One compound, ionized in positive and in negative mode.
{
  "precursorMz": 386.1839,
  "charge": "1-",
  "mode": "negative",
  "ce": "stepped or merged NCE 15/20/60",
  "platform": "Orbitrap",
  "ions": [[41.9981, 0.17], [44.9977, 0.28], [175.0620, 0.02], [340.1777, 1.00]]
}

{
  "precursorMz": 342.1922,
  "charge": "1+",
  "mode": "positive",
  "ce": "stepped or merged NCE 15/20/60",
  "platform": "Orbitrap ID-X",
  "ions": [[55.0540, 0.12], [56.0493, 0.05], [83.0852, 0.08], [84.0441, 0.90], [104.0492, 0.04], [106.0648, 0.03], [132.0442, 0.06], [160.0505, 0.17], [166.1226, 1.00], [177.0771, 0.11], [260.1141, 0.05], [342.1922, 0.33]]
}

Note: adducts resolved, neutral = 341.1857 from 386.1839 as [M+HCOO]-; 341.1849 from 342.1922 as [M+H]+.
1. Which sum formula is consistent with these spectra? C18H23N5O2
2. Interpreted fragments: from the [M+H]+ precursor, 177.0771 C8H9N4O+, 166.1226 C10H16NO+, 160.0505 C8H6N3O+, 84.0441 C4H6NO+, 55.0540 C4H7+
3. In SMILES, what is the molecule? Cn1nnc2cc(C(=O)NC3CC(=O)N(C4CCCCC4)C3)ccc21
4. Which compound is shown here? N-(1-cyclohexyl-5-oxopyrrolidin-3-yl)-1-methyl-1H-1,2,3-benzotriazole-5-carboxamide
